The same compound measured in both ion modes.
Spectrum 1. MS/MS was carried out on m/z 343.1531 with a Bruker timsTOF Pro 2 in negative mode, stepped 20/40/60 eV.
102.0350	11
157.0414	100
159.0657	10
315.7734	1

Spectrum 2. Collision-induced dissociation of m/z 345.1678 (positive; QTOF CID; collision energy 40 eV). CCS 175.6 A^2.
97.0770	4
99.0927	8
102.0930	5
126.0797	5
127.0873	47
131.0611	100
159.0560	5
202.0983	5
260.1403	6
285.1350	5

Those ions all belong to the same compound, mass 344.1604 from 343.1531 as [M-H]-; 344.1605 from 345.1678 as [M+H]+.
{"formula": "C16H20N6O3", "fragments": "from the [M+H]+ precursor, 127.0873 C6H11N2O+; 102.0930 C5H12NO+; 99.0927 C5H11N2+; 97.0770 C5H9N2+", "smiles": "COCCN1CCN(C(=O)Cc2ccc(-n3cnnn3)cc2)CC1=O"}
